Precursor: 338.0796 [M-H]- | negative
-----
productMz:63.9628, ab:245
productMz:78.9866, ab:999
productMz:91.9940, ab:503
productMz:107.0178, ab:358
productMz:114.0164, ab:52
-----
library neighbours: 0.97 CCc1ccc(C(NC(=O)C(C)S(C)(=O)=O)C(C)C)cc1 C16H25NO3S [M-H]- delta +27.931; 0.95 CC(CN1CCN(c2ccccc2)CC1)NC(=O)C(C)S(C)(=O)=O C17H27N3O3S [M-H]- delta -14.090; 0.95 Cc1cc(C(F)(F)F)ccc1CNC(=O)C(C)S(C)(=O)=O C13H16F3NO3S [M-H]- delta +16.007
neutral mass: 339.0864
formula: C12H16F3N3O3S
rdbe: 5
groups: amide; sulfone; pyridine; trifluoromethyl
smiles: CC(C(=O)NCCNc1ccc(C(F)(F)F)cn1)S(C)(=O)=O
instrument: Bruker timsTOF Pro 2
collision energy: 60 eV
ccs: 172.9
